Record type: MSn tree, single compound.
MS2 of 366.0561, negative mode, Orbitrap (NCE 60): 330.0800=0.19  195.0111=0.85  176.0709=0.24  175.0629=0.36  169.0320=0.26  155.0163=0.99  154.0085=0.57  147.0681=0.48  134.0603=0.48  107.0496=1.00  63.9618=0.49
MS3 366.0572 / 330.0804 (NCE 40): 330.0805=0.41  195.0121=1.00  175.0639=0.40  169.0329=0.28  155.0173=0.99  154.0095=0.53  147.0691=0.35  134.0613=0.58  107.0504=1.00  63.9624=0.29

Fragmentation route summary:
C17H17ClNO4S-, minus ClH gives C17H16NO4S-
1. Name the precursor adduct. [M+Cl]-
2. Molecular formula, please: C17H17NO4S
3. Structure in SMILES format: CC(=O)Nc1ccc(C(=O)CS(=O)(=O)c2ccc(C)cc2)cc1
